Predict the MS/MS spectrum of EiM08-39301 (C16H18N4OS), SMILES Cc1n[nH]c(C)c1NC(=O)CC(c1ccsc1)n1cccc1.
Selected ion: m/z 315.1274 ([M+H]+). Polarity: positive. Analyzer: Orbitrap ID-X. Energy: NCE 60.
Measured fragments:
42.034(10);
44.979(3);
67.054(8);
68.049(4);
69.045(7);
95.049(6);
95.060(7);
105.045(3);
109.011(7);
110.071(54);
111.026(100);
122.071(4);
137.006(21);
138.066(42);
162.037(10);
206.075(6)
